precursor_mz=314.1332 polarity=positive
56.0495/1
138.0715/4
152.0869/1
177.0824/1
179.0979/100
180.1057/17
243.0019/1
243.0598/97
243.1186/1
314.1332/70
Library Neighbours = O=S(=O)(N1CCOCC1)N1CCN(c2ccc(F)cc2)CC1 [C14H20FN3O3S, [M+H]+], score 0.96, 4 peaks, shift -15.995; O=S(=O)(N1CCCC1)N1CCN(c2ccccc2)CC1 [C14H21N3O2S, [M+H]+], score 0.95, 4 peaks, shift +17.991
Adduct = [M+H]+
Neutral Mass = 313.1260
Formula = C14H20FN3O2S
Fragments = 243.0598 C10H12FN2O2S+; 179.0979 C10H12FN2+; 138.0715 C8H9FN+
Smiles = O=S(=O)(N1CCCC1)N1CCN(c2ccccc2F)CC1
Instrument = Orbitrap ID-X
Collision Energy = 20% (normalized)
